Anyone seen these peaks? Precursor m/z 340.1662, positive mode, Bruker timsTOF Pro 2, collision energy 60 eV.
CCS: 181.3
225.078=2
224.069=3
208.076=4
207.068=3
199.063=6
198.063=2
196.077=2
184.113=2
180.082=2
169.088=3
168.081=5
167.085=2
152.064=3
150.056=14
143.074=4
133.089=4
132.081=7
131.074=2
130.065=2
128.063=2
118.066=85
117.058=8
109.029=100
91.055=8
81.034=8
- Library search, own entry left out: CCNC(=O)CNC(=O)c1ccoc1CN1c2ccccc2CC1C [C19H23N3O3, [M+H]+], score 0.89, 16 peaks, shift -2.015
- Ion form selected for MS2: [M+H]+
- Candidate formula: C19H21N3O3
- For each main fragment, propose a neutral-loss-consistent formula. 199.063 C12H9NO2+, 150.056 C8H8NO2+, 132.081 C9H10N+, 118.066 C8H8N+, 117.058 C8H7N+, 109.029 C6H5O2+, 91.055 C7H7+, 81.034 C5H5O+
- Do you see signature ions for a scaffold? 91.055 = benzyl/tropylium
- What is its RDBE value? 11
- Compound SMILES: C1(=O)CN(C(=O)c2ccoc2CN2c3ccccc3CC2C)CCN1
